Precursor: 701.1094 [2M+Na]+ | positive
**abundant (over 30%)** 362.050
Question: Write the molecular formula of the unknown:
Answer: C15H17NO4S2
Question: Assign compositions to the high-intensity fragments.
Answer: 362.050 C15H17NNaO4S2+
Question: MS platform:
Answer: Bruker timsTOF Pro 2
Question: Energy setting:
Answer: 40 eV
Question: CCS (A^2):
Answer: 251.5
